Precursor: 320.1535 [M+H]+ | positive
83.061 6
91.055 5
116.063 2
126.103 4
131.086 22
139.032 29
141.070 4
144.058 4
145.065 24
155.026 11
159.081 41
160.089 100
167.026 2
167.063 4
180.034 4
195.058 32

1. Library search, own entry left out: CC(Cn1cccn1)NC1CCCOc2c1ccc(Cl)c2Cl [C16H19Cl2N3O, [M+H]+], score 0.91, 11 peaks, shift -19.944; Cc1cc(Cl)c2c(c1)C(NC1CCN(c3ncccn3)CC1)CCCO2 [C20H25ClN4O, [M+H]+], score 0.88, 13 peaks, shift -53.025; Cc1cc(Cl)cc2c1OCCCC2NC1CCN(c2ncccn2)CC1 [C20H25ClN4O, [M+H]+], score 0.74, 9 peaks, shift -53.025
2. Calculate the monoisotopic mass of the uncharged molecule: 319.1451
3. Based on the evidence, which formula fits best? C17H22ClN3O
4. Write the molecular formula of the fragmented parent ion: C17H23ClN3O+
5. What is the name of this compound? 9-chloro-7-methyl-N-[2-(4-methyl-1H-pyrazol-1-yl)ethyl]-2,3,4,5-tetrahydro-1-benzoxepin-5-amine
6. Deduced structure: Cc1cc(Cl)c2c(c1)C(NCCn1cc(C)cn1)CCCO2
7. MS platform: Bruker timsTOF Pro 2
8. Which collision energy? 40 eV
